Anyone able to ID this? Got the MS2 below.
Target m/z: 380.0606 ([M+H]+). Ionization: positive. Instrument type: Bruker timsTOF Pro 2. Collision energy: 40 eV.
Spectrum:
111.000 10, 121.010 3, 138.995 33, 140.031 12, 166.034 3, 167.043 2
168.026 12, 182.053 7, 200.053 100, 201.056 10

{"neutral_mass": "379.0535", "precursor_ion": "C17H13ClF2N3O3+", "formula": "C17H12ClF2N3O3", "smiles": "COC(=O)c1cc(NCc2noc(-c3cccc(Cl)c3)n2)c(F)cc1F"}
